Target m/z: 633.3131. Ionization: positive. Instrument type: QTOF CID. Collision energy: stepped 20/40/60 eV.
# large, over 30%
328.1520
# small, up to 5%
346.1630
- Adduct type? [2M+Na]+
- Assigned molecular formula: C17H23NO4
- Which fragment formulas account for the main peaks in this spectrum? 328.1520 C17H23NNaO4+
- Calculate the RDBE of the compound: 7
